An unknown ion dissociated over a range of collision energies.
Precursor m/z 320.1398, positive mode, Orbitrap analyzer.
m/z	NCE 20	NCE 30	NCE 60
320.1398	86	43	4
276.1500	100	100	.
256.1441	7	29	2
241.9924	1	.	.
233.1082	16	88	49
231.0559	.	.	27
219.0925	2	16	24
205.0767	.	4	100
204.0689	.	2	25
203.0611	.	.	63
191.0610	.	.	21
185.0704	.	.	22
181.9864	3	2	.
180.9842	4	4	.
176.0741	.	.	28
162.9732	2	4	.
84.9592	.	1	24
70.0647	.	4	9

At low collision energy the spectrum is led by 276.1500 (C15H19FN3O+); at high energy, 205.0767 (C11H10FN2O+) takes over.
Question: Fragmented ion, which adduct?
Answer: [M+H]+
Question: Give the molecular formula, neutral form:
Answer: C16H18FN3O3
Question: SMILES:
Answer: CCn1cc(C(=O)O)c(=O)c2cc(F)c(N3CCNCC3)cc21
Question: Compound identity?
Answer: norfloxacin
